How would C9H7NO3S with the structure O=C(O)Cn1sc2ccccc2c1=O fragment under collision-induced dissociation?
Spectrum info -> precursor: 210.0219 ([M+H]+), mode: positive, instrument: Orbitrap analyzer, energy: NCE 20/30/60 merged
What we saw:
108.0026 / 17, 109.0104 / 8, 135.9976 / 67,
137.0054 / 8, 164.0163 / 100 C8H6NOS+, 192.0113 / 2 C9H6NO2S+,
210.0220 / 5 C9H8NO3S+
